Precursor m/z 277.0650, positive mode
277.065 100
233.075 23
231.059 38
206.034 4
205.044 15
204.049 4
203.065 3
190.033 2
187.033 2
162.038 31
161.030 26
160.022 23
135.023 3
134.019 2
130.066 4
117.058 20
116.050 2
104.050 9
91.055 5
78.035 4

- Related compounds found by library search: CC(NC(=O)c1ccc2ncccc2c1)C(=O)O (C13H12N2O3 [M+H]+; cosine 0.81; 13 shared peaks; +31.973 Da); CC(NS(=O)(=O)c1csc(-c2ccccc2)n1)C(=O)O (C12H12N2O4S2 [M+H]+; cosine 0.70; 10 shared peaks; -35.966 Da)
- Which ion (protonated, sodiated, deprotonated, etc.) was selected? [M+H]+
- Monoisotopic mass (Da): 276.0569
- Empirical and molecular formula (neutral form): C13H12N2O3S
- Annotated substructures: carboxylic acid; amide; pyridine; thiophene
- Molecular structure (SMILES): CC(NC(=O)c1ccc(-c2cccnc2)s1)C(=O)O
- Instrument: Bruker timsTOF Pro 2
- Collision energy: 20/40/60 eV combined
- Collision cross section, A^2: 171.4
